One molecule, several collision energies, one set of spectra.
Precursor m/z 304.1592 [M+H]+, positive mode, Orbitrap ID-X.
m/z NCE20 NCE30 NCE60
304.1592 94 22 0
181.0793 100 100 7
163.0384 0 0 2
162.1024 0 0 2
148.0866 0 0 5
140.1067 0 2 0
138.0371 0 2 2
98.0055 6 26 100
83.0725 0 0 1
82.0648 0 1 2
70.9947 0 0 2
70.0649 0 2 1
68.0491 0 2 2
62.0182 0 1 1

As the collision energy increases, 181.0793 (C9H13N2S+) gives way to 98.0055 (C4H4NS+) as the dominant ion.
{"formula": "C15H21N5S", "smiles": "Cc1cnc(N(C)C2CCCN(Cc3cncs3)C2)nc1"}
